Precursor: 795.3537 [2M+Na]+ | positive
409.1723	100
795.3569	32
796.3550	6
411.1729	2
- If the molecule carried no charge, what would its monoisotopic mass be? 386.1817
- Neutral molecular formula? C19H25F3N2O3
- Instrument: Bruker timsTOF Pro 2
- Energy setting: 20 eV
- Collision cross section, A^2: 266.0
